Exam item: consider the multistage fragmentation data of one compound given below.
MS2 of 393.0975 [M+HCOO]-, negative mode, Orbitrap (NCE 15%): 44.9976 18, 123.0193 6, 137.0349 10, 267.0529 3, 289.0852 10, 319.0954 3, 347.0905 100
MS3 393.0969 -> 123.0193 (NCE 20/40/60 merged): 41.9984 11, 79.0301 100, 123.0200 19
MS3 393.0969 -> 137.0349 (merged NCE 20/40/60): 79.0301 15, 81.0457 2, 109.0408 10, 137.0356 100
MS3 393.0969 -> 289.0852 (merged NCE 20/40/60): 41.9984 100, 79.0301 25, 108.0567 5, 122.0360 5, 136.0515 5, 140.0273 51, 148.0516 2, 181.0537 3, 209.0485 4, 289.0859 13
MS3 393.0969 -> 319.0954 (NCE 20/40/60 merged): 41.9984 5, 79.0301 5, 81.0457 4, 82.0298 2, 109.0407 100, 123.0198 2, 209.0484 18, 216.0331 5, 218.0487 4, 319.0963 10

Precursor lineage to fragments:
C17H18ClN4O5- -(C12H15ClN2O3)-> C5H3N2O2-
C17H18ClN4O5- -(C2H2O3)-> C15H16ClN4O2-
1. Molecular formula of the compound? C16H17ClN4O3
2. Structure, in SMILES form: Cc1cc(OCC(=O)NCCNC(=O)c2cnccn2)ccc1Cl
